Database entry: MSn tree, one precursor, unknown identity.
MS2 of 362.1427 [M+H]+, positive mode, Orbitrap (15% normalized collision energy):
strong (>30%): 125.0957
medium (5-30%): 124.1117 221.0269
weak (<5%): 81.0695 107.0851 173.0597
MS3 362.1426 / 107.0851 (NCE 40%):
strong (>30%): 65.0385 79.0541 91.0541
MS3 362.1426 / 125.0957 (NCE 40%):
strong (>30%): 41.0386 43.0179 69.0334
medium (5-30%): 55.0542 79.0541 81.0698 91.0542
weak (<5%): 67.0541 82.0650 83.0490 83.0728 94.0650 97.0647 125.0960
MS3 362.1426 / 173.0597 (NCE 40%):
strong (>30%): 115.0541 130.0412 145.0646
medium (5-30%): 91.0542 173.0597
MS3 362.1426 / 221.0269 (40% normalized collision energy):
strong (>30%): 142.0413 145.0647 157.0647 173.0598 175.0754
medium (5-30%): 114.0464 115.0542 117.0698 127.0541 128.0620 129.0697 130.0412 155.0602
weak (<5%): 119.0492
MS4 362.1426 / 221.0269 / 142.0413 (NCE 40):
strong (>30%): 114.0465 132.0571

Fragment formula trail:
C19H24NO4S+, minus C11H13NO4S gives C8H11+
C19H24NO4S+, minus C11H11NO3S gives C8H13O+
C19H24NO4S+, minus C8H15NO gives C11H9O3S+, minus CH3O2S gives C10H6O+
Formula: C19H23NO4S
Smiles: COc1ccc(S(=O)(=O)NC2(C)CCOC2C2CC2)c2ccccc12
